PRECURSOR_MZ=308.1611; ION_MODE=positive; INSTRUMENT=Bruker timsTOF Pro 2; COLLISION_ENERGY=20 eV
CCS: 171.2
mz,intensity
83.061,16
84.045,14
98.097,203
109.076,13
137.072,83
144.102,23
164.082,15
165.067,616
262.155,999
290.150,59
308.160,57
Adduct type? [M+H]+. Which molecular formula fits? C15H21N3O4. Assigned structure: O=C(CCc1nc(C2CC2)no1)NC1(C(=O)O)CCCCC1.
